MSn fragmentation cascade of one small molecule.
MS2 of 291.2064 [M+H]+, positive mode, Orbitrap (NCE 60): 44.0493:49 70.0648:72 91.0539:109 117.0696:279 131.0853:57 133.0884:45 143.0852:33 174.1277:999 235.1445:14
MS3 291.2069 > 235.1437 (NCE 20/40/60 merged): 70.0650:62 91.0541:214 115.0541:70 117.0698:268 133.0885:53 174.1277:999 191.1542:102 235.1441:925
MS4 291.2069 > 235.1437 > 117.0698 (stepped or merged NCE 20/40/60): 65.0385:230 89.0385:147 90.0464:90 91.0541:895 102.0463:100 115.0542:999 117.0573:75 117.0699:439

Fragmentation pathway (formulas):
C17H27N2O2+ -(C4H8)-> C13H19N2O2+ -(C4H10N2O2)-> C9H9+
- Best-fit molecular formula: C17H26N2O2
- Resolved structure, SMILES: CN1CC(NC(=O)OC(C)(C)C)CC(c2ccccc2)C1
